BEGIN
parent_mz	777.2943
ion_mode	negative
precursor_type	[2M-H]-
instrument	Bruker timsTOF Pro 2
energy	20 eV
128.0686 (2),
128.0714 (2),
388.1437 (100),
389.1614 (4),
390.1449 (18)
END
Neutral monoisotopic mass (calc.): 389.1506
Suggest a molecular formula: C20H24ClN3O3
Major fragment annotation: 388.1437 C20H23ClN3O3-
Putative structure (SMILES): Cc1ccc(-n2nc(C)c(CC(=O)N3CCCCC3C(=O)O)c2C)cc1Cl
